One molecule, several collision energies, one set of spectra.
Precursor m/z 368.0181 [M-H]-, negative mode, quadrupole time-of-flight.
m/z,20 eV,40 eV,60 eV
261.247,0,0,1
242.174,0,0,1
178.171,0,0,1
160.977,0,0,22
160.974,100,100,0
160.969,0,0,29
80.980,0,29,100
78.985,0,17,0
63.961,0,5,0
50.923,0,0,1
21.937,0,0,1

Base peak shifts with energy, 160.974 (C5H5O2S2-) first, then 80.980 (C4HS-) at the top of the ramp.
{"formula": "C16H16ClNO3S2", "smiles": "CS(=O)(=O)c1ccc(C(=O)NC2CC(c3cccc(Cl)c3)C2)s1"}
